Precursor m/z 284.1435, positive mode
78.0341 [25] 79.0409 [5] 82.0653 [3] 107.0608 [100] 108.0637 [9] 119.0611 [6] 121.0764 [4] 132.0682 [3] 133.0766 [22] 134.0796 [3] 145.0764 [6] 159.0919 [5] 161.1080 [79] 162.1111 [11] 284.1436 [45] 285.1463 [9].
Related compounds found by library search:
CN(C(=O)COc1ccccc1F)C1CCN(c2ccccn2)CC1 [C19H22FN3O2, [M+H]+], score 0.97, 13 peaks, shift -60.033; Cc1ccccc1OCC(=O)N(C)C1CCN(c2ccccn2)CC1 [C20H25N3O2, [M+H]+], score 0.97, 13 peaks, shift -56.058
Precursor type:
[M+H]+
Exact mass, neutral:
283.1354
Formula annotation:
C13H21N3O2S
Which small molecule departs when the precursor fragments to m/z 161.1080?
C3H9NO2S
Tentative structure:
CCN(C1CCN(c2ccccn2)CC1)S(C)(=O)=O
What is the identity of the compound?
N-ethyl-N-[1-(pyridin-2-yl)piperidin-4-yl]methanesulfonamide
Instrument:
Bruker timsTOF Pro 2
Which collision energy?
20/40/60 eV combined
CCS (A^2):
160.0
